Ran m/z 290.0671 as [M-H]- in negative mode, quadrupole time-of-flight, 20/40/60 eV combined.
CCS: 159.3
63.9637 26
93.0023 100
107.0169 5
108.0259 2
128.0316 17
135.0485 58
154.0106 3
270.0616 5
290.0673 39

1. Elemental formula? C12H15F2NO3S
2. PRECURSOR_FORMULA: C12H14F2NO3S-
3. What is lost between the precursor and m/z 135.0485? C7H3F2NO
4. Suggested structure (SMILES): CC(C)S(=O)(=O)C(C)C(=O)Nc1cc(F)ccc1F
5. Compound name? N-(2,5-difluorophenyl)-2-(propane-2-sulfonyl)propanamide
